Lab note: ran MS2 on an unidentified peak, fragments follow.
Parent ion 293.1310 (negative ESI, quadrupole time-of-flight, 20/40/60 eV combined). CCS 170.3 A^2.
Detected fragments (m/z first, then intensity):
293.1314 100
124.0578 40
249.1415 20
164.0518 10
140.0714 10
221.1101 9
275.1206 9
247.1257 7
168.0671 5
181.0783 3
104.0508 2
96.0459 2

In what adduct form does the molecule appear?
[M-H]-
Formula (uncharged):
C15H19FN2O3
Structural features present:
carboxylic acid, amide, tertiary amine, benzene ring, pyrrolidine, aryl fluoride
What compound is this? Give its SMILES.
C(=O)(O)C1(C)CCCN1CC(=O)Nc1ccc(C)cc1F
Proposed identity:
1-{[(2-fluoro-4-methylphenyl)carbamoyl]methyl}-2-methylpyrrolidine-2-carboxylic acid
